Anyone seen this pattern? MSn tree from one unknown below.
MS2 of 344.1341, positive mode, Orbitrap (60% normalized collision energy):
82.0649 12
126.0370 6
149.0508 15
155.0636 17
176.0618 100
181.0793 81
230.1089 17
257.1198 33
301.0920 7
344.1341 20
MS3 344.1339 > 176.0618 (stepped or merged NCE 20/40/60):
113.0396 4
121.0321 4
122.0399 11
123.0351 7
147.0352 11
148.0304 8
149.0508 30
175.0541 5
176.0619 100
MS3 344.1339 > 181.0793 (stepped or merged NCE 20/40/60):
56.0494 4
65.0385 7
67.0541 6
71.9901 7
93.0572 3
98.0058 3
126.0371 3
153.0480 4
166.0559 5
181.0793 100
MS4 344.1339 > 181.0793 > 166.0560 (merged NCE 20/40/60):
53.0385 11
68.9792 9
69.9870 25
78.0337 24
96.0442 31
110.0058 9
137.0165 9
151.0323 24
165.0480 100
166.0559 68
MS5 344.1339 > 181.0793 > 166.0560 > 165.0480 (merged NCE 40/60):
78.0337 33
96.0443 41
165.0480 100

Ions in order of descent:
C17H19FN5S+ -(C8H12N2S)-> C9H7FN3+
C17H19FN5S+ -(C8H6FN3)-> C9H13N2S+ -(CH3)-> C8H10N2S+ -(H)-> C8H9N2S+
{"adduct": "[M+H]+", "formula": "C17H18FN5S", "smiles": "CCc1nnc(C2CCN(c3ncnc4ccc(F)cc34)CC2)s1"}
